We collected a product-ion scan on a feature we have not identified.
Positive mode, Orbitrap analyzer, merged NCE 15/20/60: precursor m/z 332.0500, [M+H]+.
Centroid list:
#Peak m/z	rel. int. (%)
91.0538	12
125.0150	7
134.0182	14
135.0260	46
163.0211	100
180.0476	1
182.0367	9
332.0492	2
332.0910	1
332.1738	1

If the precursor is [M+H]+, then M = 332.0500 - 1.0073 = 331.0427 Da.
Of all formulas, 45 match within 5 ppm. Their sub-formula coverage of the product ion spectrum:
C15H10FN3O3S +0.1 ppm, 100%
C12H15Cl2N5S +0.6 ppm, 100%
C9H10ClN7O5 -1.4 ppm, 100%
C17H14ClNO2S -2.0 ppm, 100%
C10H14ClN7S2 -4.0 ppm, 100%
Both C17H14ClNO2S and C12H15Cl2N5S annotate the same product ions, yet the formula is C17H14ClNO2S (-2.0 ppm, RDBE 11).
Given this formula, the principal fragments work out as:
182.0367 C9H9ClNO+, loss of C8H6OS
163.0211 C9H7OS+, loss of C8H8ClNO
135.0260 C8H7S+, loss of C9H8ClNO2
134.0182 C8H6S+, loss of C9H9ClNO2
91.0538 C7H7+, loss of C10H8ClNO2S; benzyl/tropylium
Confirmed: O=C(Cc1ccccc1Cl)NCc1cc(-c2ccoc2)cs1 (C17H14ClNO2S).
